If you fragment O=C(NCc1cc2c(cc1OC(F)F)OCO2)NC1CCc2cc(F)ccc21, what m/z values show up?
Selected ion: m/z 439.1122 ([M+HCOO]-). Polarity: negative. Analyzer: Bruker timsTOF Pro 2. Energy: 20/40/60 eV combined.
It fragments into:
DOMINANT (>30%) | 393.1079 166.0510 343.1120
INTERMEDIATE (5-30%) | 439.1128 137.0479 176.0361
MINOR (<5%) | 138.0557 136.0161 121.0297 108.0218
CCS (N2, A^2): 194.4
